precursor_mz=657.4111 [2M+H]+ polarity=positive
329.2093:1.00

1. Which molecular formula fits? C17H24N6O
2. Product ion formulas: 329.2093 C17H25N6O+
3. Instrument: Bruker timsTOF Pro 2
4. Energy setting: 20 eV
5. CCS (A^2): 264.2
